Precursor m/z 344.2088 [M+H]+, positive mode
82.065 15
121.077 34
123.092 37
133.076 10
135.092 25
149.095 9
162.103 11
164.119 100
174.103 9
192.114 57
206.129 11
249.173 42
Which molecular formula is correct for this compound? C18H25N5O2. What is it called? N-[(3S,4R)-1-methyl-4-(1-methyl-1H-imidazol-5-yl)pyrrolidin-3-yl]-4-(pyridin-3-yloxy)butanamide. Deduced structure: Cn1cncc1C1CN(C)CC1NC(=O)CCCOc1cccnc1. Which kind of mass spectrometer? Bruker timsTOF Pro 2. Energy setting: 40 eV. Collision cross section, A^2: 177.1.
